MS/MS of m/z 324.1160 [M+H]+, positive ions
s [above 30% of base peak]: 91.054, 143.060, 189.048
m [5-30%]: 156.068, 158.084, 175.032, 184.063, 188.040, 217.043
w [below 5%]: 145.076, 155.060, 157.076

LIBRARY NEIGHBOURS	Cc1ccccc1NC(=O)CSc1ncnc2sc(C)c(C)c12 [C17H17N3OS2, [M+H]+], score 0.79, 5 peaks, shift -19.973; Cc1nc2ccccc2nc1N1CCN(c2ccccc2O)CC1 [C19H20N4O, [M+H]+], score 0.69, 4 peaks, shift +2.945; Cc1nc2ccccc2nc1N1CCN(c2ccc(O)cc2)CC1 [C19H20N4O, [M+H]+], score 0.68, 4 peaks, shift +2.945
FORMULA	C18H17N3OS
PRECURSOR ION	C18H18N3OS+
FRAGMENTS	217.043 C11H9N2OS+, 189.048 C10H9N2S+, 188.040 C10H8N2S+, 175.032 C9H7N2S+, 143.060 C9H7N2+, 91.054 C7H7+
RDBE	12
SMILES	Cc1nc2ccccc2nc1SCC(=O)NCc1ccccc1
INSTRUMENT	Orbitrap ID-X
COLLISION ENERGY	NCE 60%
